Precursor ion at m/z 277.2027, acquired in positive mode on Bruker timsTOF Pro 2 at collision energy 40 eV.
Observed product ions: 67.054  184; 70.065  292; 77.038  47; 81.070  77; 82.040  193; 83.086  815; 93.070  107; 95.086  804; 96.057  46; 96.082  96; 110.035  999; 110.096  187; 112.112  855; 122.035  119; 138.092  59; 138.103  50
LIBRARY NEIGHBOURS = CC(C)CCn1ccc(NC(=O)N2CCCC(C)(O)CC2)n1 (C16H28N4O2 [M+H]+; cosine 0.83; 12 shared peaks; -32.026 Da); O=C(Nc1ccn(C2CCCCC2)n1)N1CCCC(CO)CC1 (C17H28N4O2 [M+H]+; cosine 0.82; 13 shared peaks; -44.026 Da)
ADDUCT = [M+H-CH3OH]+
CANDIDATE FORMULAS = C16H28N4O2 (+1.3 ppm), C14H33N2O3P (-4.0 ppm), C15H33ClN2O2 (-4.6 ppm), C9H25FN10O (+6.3 ppm); 10 CHNOPSFCl formulas within 10 ppm
FORMULA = C16H28N4O2
PRECURSOR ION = C15H25N4O+
FRAGMENTS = 112.112 C7H14N+; 110.035 C4H4N3O+; 95.086 C7H11+; 83.086 C6H11+; 70.065 C4H8N+
SMILES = COC1(C)CCCN(C(=O)Nc2cnn(C(C)(C)C)c2)CC1
